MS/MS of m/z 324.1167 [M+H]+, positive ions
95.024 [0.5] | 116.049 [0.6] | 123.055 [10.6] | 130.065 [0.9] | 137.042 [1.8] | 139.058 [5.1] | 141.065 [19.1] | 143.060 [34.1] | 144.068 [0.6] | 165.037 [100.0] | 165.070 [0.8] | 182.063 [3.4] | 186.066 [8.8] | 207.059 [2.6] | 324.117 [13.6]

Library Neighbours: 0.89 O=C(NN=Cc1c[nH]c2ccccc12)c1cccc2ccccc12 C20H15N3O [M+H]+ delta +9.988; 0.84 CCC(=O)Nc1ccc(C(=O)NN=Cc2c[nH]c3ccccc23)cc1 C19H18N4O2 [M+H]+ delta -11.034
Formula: C18H17N3OS
Fragments: 186.066 C10H8N3O+; 182.063 C9H12NOS+; 165.037 C9H9OS+; 143.060 C9H7N2+; 139.058 C8H11S+
Smiles: O=C(NN=Cc1c[nH]c2ccccc12)c1csc2c1CCCC2
Instrument: Orbitrap ID-X
Collision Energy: NCE 30
